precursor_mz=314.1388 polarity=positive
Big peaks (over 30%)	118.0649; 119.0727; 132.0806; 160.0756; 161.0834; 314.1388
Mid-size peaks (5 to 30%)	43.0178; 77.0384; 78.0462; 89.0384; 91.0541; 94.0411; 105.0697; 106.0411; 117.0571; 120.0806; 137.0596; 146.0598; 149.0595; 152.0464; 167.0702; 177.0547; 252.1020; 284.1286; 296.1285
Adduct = [M+H]+
Formula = C18H19NO4
Precursor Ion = C18H20NO4+
Groups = amide, alcohol, methoxy, benzene ring
Smiles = COc1cc(CO)ccc1OCC(=O)N1CCc2ccccc21
Instrument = Orbitrap ID-X, MSn scans merged into one pseudo-MS2
Collision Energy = NCE 15/20/30/40/60 merged
